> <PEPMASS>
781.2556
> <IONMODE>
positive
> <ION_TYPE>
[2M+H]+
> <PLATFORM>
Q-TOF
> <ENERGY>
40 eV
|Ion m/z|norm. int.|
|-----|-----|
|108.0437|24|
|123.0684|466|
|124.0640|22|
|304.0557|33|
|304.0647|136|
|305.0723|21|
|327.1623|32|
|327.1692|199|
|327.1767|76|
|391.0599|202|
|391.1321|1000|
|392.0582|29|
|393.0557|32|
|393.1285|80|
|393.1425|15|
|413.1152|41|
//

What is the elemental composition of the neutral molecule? C19H22N2O5S
Proposed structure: c1cc(OC)ccc1NS(=O)(=O)c1cc(C(=O)N2CCOCC2)ccc1C
What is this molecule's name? N-(4-methoxyphenyl)-2-methyl-5-(morpholine-4-carbonyl)benzene-1-sulfonamide
